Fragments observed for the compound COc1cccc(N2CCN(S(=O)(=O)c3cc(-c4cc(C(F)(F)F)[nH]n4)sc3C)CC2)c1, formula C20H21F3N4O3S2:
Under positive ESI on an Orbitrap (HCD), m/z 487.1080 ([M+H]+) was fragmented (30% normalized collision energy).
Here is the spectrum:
136.0756 (3) [C8H10NO+],
150.0913 (48) [C9H12NO+],
177.1023 (6) [C10H13N2O+],
191.1178 (4) [C11H15N2O+],
192.1257 (100) [C11H16N2O+],
487.1080 (11) [C20H22F3N4O3S2+]
